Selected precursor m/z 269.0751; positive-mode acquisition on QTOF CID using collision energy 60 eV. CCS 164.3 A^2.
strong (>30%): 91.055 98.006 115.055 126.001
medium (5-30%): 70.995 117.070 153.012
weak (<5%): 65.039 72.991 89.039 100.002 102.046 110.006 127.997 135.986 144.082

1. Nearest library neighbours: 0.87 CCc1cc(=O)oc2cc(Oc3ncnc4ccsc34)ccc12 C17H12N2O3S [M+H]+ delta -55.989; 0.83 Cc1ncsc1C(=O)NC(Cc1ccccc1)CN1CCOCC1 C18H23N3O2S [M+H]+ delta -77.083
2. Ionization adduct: [M+H]+
3. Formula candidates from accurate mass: C15H12N2OS (+2.9 ppm), C14H17ClOS (-3.9 ppm), C8H9FN8S (+8.7 ppm), C16H13O2P (+9.4 ppm); 33 CHNOPSFCl formulas within 10 ppm
4. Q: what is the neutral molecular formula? C15H12N2OS
5. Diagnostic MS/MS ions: 91.055 = benzyl/tropylium
6. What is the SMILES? c1nc(Oc2ccc3c(c2)CCC3)c2sccc2n1
